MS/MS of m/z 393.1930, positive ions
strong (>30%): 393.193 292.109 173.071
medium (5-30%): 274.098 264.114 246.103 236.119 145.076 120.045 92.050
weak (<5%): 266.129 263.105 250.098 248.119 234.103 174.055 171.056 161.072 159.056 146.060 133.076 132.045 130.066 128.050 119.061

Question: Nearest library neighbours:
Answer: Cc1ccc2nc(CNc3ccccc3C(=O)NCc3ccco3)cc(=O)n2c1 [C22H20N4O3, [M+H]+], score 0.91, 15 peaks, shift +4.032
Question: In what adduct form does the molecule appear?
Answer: [M+H]+
Question: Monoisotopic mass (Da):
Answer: 392.1848
Question: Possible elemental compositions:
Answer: C14H26ClFN8O2 (+1.5 ppm), C22H24N4O3 (+2.3 ppm), C21H28O7 (+5.7 ppm); 91 CHNOPSFCl formulas within 10 ppm
Question: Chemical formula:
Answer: C22H24N4O3
Question: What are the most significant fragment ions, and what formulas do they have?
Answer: 292.109 C17H14N3O2+; 173.071 C10H9N2O+; 145.076 C9H9N2+
Question: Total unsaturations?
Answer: 13
Question: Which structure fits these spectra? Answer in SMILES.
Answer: Cc1ccc2nc(CNc3ccccc3C(=O)NCC3CCCO3)cc(=O)n2c1
Question: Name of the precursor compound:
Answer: 2-[({7-methyl-4-oxo-4H-pyrido[1,2-a]pyrimidin-2-yl}methyl)amino]-N-[(oxolan-2-yl)methyl]benzamide
Question: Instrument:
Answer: Bruker timsTOF Pro 2
Question: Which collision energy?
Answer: stepped 20/40/60 eV
Question: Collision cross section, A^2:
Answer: 198.9
